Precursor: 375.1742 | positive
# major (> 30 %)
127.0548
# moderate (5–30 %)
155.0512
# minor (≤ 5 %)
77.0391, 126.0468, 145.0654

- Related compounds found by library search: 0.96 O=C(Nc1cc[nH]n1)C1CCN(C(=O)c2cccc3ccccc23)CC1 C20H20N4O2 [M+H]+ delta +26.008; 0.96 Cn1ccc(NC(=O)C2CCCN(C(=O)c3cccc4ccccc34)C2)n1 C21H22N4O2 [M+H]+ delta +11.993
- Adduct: [M+H]+
- Neutral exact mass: 374.1664
- Elemental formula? C20H26N2O3S
- Candidate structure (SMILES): CC(C)S(=O)(=O)NCC1CCCN(C(=O)c2cccc3ccccc23)C1
- Common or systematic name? N-{[1-(naphthalene-1-carbonyl)piperidin-3-yl]methyl}propane-2-sulfonamide
- Which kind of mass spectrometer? Bruker timsTOF Pro 2
- Energy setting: 60 eV
- Collision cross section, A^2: 186.8
